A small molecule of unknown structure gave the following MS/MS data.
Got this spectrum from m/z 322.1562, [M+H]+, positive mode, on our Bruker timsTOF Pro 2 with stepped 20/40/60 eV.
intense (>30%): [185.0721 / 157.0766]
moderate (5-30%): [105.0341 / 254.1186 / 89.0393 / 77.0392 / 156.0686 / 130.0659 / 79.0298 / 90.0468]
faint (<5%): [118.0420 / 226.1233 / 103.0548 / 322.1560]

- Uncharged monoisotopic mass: 321.1477
- Deduce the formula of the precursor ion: C19H20N3O2+
- Annotate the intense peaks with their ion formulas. 254.1186 C16H16NO2+, 185.0721 C11H9N2O+, 157.0766 C10H9N2+, 156.0686 C10H8N2+, 130.0659 C9H8N+, 105.0341 C7H5O+, 89.0393 C7H5+, 77.0392 C6H5+
- Which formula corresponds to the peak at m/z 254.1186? C16H16NO2+
- Which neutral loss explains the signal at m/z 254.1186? C3H4N2
- What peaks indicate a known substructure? 105.0341 = benzoyl, 77.0392 = phenyl
- What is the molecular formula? C19H19N3O2
- how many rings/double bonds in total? 12
- Structural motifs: amide, benzene ring, pyrazole
- Give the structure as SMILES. CCOc1ccccc1NC(=O)c1ccc(Cn2cccn2)cc1
